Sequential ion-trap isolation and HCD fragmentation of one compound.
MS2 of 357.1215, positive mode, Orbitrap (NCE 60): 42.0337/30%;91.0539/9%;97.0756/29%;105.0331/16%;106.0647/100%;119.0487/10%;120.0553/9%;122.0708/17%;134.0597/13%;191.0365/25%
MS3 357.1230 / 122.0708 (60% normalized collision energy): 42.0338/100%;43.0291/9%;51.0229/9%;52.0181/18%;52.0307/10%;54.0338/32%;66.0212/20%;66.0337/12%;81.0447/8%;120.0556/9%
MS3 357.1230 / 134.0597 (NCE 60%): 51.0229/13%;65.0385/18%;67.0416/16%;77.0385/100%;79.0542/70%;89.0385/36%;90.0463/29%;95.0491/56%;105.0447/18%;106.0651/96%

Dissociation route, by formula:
C17H18ClN6O+, minus C11H10ClN3O gives C6H8N3+
C17H18ClN6O+, minus C9H10ClN5 gives C8H8NO+
{"adduct": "[M+H]+", "formula": "C17H17ClN6O", "smiles": "Cc1nn(C)cc1C=NNC(=O)c1ccc(Cn2cc(Cl)cn2)cc1"}
